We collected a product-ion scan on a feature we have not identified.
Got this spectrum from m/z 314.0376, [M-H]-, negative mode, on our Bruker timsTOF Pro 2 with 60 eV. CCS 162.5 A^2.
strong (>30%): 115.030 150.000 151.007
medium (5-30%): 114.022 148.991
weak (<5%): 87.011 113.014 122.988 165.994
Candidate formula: C12H14ClN3O3S. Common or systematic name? 5-chloro-N-(1-methoxybut-3-en-2-yl)-1H-pyrrolo[2,3-b]pyridine-3-sulfonamide. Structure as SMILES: C=CC(COC)NS(=O)(=O)c1c[nH]c2ncc(Cl)cc12.
